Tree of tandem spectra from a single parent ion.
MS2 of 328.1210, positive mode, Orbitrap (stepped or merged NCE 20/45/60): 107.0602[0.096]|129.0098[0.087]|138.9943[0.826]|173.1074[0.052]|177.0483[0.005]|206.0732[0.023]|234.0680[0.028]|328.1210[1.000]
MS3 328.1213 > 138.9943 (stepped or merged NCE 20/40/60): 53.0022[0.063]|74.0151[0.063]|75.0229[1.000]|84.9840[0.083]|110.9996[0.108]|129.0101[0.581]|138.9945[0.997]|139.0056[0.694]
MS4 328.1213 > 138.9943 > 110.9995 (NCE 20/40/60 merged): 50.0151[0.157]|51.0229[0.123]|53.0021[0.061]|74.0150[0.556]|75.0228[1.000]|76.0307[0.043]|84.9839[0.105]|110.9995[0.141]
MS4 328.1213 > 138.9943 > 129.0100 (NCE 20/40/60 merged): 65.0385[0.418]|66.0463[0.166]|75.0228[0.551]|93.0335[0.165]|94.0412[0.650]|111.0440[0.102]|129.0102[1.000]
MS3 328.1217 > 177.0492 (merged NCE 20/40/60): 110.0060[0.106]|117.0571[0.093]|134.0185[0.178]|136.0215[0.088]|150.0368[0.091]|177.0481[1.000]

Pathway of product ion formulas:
C18H19ClN3O+ -(C11H15N3)-> C7H4ClO+ -(CO)-> C6H4Cl+
Ion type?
[M+H]+
State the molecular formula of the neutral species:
C18H18ClN3O
Output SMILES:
c1c(Cl)cccc1C(=O)N1CCC2CN(c3ccccn3)CC21
